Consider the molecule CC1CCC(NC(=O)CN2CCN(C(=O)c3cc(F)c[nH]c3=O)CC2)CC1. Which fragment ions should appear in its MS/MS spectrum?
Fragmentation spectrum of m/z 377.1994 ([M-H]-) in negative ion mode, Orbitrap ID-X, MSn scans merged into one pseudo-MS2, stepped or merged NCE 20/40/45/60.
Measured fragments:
strong (>30%): 112.0200 238.0987 377.1980
medium (5-30%): 64.0190 65.0030 85.0093 181.0411 236.0830
